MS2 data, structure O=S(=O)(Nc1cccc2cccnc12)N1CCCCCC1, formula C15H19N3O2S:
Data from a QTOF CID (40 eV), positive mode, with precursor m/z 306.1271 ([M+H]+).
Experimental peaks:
TALL: 100.1127,143.0611
MEDIUM: 116.0502
